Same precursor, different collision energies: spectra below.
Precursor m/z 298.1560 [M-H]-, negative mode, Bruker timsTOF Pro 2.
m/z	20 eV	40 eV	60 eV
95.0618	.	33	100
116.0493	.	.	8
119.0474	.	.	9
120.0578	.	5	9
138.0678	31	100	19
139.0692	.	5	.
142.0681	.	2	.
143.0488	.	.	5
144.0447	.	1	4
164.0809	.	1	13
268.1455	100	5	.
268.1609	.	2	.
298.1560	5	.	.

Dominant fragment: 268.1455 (C16H18N3O-) at low energy, 95.0618 (C5H7N2-) at high energy.
Formula: C17H21N3O2. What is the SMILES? Cc1[nH]nc(C(=O)N2CCC(CO)(c3ccccc3)C2)c1C.
